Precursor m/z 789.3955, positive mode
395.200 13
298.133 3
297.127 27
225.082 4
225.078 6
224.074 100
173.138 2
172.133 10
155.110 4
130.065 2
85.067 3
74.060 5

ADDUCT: [2M+H]+
FORMULA: C20H30N2O4S
FRAGMENTS: 395.200 C20H31N2O4S+; 297.127 C14H21N2O3S+; 224.074 C11H14NO2S+
RDBE: 7
SMILES: CC(NC1CCOC2(CCOCC2)C1)c1cccc(N2CCCS2(=O)=O)c1
NAME: 2-{3-[1-({1,9-dioxaspiro[5.5]undecan-4-yl}amino)ethyl]phenyl}-1lambda6,2-thiazolidine-1,1-dione
INSTRUMENT: Bruker timsTOF Pro 2
COLLISION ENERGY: 60 eV
CCS: 272.3
